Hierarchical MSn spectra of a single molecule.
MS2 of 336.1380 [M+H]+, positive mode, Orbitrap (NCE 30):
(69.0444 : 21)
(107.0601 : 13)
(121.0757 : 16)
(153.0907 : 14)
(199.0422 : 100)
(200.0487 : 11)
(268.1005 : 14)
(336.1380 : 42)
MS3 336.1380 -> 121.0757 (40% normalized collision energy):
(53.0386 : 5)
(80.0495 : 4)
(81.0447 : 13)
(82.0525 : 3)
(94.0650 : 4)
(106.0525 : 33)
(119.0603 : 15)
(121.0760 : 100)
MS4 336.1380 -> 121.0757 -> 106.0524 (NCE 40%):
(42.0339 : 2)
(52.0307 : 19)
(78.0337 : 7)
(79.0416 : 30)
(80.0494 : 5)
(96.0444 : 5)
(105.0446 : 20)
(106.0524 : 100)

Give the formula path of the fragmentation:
C16H22N3O3S+ -(C9H13NO3S)-> C7H9N2+ -(CH3)-> C6H6N2+
1. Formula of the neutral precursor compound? C16H21N3O3S
2. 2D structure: CCOc1ccc(S(=O)(=O)N2CCCC2c2ncc[nH]2)c(C)c1
